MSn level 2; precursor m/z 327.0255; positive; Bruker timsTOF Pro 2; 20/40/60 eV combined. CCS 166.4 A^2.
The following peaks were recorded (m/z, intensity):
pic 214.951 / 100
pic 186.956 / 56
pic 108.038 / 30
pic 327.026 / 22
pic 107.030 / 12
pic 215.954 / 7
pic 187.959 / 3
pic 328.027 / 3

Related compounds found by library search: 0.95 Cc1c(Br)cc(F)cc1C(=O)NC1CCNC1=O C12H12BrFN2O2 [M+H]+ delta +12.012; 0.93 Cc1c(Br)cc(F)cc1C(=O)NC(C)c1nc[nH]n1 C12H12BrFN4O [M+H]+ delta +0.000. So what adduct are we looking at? [M+H]+. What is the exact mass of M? 326.0179. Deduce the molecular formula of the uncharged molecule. C12H12BrFN4O. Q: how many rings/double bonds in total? 8. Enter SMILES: Cc1c(Br)cc(F)cc1C(=O)NCc1cn(C)nn1.
